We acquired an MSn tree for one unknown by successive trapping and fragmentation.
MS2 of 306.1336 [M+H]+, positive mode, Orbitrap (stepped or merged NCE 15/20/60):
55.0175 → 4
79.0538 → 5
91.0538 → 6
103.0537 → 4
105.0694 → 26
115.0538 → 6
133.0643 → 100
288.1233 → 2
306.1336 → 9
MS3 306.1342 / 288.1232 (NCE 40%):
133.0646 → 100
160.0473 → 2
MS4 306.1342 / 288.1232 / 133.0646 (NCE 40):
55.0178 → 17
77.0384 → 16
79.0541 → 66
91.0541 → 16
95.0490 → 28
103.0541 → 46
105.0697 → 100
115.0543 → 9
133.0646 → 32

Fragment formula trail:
C16H20NO5+, minus H2O gives C16H18NO4+, minus C7H9NO3 gives C9H9O+
{"formula": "C16H19NO5", "smiles": "O=C(O)CC1COCCN1C(=O)C1OCCc2ccccc21"}
